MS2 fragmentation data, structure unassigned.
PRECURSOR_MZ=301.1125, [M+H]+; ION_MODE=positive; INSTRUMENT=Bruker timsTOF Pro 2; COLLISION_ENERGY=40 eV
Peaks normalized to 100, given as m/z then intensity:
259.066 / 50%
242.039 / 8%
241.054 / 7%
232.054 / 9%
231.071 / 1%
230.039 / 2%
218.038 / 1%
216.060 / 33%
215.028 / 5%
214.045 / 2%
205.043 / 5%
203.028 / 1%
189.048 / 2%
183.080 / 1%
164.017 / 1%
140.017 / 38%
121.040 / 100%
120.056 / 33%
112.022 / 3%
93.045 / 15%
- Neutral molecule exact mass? 300.1045
- Give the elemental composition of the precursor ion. C15H17N4OS+
- Top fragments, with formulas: 259.066 C12H11N4OS+, 242.039 C12H8N3OS+, 241.054 C12H9N4S+, 93.045 C5H5N2+
- Can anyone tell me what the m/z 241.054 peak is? C12H9N4S+
- Losses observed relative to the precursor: C3H6 (propene) to 259.066
- Anyone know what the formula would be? C15H16N4OS
- Total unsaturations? 10
- What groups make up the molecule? thiophene, imidazole, pyrimidine
- Structure, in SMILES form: Cc1csc2[nH]c(C=Cc3cncn3C(C)C)nc(=O)c12
